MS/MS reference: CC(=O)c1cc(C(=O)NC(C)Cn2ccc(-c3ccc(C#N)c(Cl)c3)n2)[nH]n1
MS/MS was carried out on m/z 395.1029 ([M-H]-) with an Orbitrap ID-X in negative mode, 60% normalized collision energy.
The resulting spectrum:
# S (above 30% of base peak)
166.041 [C10H4N3-], 202.017 [C10H5ClN3-]
# M (5-30%)
109.040 [C5H5N2O-], 139.030 [C9H3N2-], 184.051
# W (below 5%)
67.030 [C3H3N2-], 82.029 [C4H4NO-], 115.030, 134.036 [C6H4N3O-], 135.056 [C7H7N2O-], 162.067 [C8H8N3O-], 192.077 [C9H10N3O2-]
